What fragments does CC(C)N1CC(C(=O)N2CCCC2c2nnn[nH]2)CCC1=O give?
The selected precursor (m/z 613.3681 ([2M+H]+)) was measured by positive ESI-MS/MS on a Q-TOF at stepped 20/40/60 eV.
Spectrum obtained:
dominant (above 30% of base peak):
307.1883
intermediate (5-30%):
237.1605,236.1153,168.1030
minor (below 5%):
98.0606,70.0658
